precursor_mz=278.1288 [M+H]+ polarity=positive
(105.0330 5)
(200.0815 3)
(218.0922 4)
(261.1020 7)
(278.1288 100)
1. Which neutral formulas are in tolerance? C17H15N3O (0.0 ppm), C9H16F5N3O (+0.6 ppm), C9H17ClFN7 (-1.0 ppm), C7H13F2N9O (+1.5 ppm), C11H20ClF4N (-1.9 ppm); 8 CHNOPSFCl formulas within 5 ppm
2. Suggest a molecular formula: C17H15N3O
3. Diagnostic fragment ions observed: 105.0330 = benzoyl
4. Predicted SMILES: Cc1ccc(-n2cnc(N)c2C(=O)c2ccccc2)cc1
5. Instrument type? Orbitrap ID-X
6. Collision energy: NCE 20%
